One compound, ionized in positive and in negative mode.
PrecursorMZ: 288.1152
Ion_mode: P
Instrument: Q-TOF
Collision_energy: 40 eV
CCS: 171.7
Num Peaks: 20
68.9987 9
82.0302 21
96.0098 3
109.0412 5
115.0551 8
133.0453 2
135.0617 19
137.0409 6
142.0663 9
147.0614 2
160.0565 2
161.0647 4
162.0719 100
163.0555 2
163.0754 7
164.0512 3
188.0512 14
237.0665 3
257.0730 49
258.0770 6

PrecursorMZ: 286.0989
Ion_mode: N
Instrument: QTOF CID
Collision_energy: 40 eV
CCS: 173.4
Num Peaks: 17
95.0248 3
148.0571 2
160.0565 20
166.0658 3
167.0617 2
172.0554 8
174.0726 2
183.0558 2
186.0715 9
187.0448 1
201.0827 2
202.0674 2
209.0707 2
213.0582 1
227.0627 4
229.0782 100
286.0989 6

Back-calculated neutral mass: 287.1079 from 288.1152 as [M+H]+, 287.1062 from 286.0989 as [M-H]-.
Formula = C15H14FN3O2
Fragments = from the [M+H]+ precursor, 257.0730 C14H10FN2O2+, 237.0665 C14H9N2O2+, 135.0617 C9H8F+
Smiles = CNC(=O)c1cnc(C=Cc2ccc(F)c(C)c2)[nH]c1=O
Name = 2-[2-(4-fluoro-3-methylphenyl)ethenyl]-N-methyl-6-oxo-1,6-dihydropyrimidine-5-carboxamide
